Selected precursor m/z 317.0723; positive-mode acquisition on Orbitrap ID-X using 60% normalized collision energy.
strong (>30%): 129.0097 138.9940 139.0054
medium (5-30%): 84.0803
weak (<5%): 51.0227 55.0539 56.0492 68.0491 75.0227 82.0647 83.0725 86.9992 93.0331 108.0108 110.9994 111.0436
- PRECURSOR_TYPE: [M+H]+
- Empirical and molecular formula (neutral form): C13H17ClN2O3S
- Annotation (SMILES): CS(=O)(=O)N1CCCC(NC(=O)c2cccc(Cl)c2)C1
